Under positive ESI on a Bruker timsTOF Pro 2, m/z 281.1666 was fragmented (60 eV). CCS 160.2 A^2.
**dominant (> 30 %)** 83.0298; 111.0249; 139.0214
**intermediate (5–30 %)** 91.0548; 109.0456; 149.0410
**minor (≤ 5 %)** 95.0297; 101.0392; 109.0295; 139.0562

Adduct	[M+H]+
Neutral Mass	280.1587
Precursor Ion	C15H22FN2O2+
Fragments	149.0410 C9H6FO+; 111.0249 C6H4FO+; 109.0456 C7H6F+; 83.0298 C5H4F+
Diagnostic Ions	109.0456 = fluorobenzyl
Formula	C15H21FN2O2
Rdbe	6
Groups	amide, secondary amine, benzene ring, pyrrolidine, aryl fluoride
Smiles	c1(F)cccc(C(=O)N2CCC(CNC)C2)c1OCC
